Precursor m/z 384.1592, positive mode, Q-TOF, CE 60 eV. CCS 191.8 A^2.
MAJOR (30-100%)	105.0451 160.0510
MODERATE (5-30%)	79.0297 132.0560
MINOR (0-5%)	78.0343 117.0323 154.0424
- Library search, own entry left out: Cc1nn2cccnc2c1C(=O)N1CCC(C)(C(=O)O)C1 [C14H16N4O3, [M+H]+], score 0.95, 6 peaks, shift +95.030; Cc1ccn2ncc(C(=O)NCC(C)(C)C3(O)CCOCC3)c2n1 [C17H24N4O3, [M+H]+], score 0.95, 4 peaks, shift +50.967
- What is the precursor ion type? [M+H]+
- How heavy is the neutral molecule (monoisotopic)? 383.1513
- Which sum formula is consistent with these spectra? C20H22ClN5O
- Major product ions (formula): 160.0510 C8H6N3O+, 132.0560 C7H6N3+, 105.0451 C6H5N2+
- Contained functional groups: amide; aniline nitrogen; benzene ring; pyrrolidine; pyrazole; pyrimidine; aryl chloride
- SMILES: Cc1ccc(Cl)cc1N1CCC(CNC(=O)c2c(C)nn3cccnc23)C1
